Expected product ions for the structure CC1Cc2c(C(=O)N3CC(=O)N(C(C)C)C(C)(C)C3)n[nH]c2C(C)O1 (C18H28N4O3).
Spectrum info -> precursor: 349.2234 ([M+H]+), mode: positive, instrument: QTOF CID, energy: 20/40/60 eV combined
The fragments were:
big peaks [over 30%]: 135.056 [C7H7N2O+] 179.082 [C9H11N2O2+] 290.150 [C15H20N3O3+] | mid-size peaks [5 to 30%]: 67.018 [C4H3O+] 84.081 [C5H10N+] 171.150 [C9H19N2O+] 262.155 [C14H20N3O2+] 349.223 [C18H29N4O3+] | small peaks [up to 5%]: 77.039 307.176 [C15H23N4O3+]
CCS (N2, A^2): 188.6
